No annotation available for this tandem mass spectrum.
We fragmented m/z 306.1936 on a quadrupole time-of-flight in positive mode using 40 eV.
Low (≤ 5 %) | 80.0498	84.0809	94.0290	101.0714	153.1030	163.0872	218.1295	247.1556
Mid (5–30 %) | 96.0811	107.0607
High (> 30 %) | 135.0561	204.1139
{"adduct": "[M+H]+", "neutral_mass": "305.1852", "fragments": "247.1556 C13H19N4O+, 204.1139 C11H14N3O+, 135.0561 C7H7N2O+, 107.0607 C6H7N2+, 96.0811 C6H10N+", "formula": "C15H23N5O2", "smiles": "CNC(=O)CN1CCC(NC(=O)c2cnc(C)nc2C)CC1"}
